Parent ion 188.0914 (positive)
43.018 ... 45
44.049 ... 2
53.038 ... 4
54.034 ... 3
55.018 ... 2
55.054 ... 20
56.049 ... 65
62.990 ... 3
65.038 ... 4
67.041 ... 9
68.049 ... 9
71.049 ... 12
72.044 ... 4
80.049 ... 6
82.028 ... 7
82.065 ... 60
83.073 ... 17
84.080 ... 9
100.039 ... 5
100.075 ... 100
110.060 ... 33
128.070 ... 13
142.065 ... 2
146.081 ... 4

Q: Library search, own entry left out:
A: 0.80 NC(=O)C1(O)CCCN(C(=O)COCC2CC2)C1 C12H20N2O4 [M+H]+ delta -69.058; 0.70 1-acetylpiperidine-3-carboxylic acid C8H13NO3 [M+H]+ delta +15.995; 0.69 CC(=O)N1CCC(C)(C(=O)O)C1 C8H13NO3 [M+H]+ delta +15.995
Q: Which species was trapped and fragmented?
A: [M+H]+
Q: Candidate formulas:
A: C8H13NO4 (-1.8 ppm)
Q: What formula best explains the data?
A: C8H13NO4
Q: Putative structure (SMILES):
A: C1(O)(C(=O)O)CCCN(C(C)=O)C1
Q: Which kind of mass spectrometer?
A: Orbitrap ID-X
Q: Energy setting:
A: NCE 60
